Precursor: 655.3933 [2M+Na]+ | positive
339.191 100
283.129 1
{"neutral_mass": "316.2012", "formula": "C16H24N6O", "fragments": "339.191 C16H24N6NaO+", "smiles": "CC(C)c1nnc(NC(=O)c2cc(C3CC3)n(C(C)(C)C)n2)[nH]1", "instrument": "Bruker timsTOF Pro 2", "collision_energy": "40 eV", "ccs": "281.6"}
